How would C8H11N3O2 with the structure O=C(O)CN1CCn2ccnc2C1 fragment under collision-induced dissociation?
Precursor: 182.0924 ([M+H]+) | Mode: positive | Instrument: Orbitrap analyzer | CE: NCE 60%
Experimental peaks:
42.0336 <11>;
54.0335 <10>;
56.0492 <35>;
68.0365 <7>;
68.0491 <7>;
69.0443 <13>;
81.0443 <40>;
83.0599 <9>;
95.0599 <100>;
96.0677 <6>;
122.0708 <8>;
123.0787 <6>
